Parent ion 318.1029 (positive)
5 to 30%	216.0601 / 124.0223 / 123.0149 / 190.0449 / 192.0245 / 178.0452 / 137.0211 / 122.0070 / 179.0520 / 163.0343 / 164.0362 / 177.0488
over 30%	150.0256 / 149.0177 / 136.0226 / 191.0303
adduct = [M+H]+
formula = C14H15N5O2S
groups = alcohol, pyrrolidine, thiophene, pyrimidine
smiles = Cc1nnc(C2CC(O)CN2c2ncnc3sc(C)cc23)o1
name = (3R,5R)-5-(5-methyl-1,3,4-oxadiazol-2-yl)-1-{6-methylthieno[2,3-d]pyrimidin-4-yl}pyrrolidin-3-ol
instrument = Bruker timsTOF Pro 2
collision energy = 60 eV
